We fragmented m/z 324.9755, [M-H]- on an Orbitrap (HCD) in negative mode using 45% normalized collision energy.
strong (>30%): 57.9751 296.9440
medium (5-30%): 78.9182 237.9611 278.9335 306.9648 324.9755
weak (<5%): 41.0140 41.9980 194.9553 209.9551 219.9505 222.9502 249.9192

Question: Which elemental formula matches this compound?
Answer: C11H11BrN4OS
Question: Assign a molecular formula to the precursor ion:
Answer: C11H10BrN4OS-
Question: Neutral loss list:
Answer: H2O (water) to 306.9648, C2H4 (ethylene) to 296.9440
Question: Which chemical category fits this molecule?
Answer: Thioethers / Aryl thioethers
Question: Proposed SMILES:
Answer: CCSc1nc(=O)c(-c2cc(Br)ccc2N)n[nH]1
